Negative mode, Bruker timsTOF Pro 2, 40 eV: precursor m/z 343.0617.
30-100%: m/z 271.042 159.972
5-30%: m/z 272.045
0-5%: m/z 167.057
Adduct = [M-H]-
Neutral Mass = 344.0694
Candidate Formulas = C15H18Cl2N2O3 (-1.4 ppm), C21H13ClN2O (-7.7 ppm), C11H22Cl2N4S2 (+7.8 ppm), C10H18ClFN4O4S (-9.2 ppm); 116 CHNOPSFCl formulas within 10 ppm
Formula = C15H18Cl2N2O3
Fragments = 271.042 C12H13Cl2N2O-, 159.972 C6H4Cl2N-
Smiles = COCC(=O)N1CCCCC1C(=O)Nc1cc(Cl)ccc1Cl
Name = N-(2,5-dichlorophenyl)-1-(2-methoxyacetyl)piperidine-2-carboxamide
